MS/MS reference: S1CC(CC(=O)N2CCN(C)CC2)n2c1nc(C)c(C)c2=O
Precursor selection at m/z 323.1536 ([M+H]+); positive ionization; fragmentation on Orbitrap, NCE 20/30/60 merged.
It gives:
BIG PEAKS (over 30%): m/z 323.153 [C15H23N4O2S+]	223.053 [C10H11N2O2S+]	195.058 [C9H11N2OS+]	167.118 [C9H15N2O+]
MID-SIZE PEAKS (5 to 30%): m/z 136.075 [C8H10NO+]	99.091 [C5H11N2+]
SMALL PEAKS (up to 5%): m/z 162.078 [C9H10N2O+]	70.065 [C4H8N+]
